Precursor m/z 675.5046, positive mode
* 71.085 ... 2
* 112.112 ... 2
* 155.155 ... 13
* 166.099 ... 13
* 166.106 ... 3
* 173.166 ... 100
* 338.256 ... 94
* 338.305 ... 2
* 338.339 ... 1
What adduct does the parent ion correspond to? [2M+H]+
Which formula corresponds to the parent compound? C17H31N5O2
Resolved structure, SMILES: CCn1nc(C)c(NC(=O)N2CCN(CC(C)(C)O)CC2C)c1C
Instrument: Bruker timsTOF Pro 2
CE: 20/40/60 eV combined
Collision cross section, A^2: 282.9
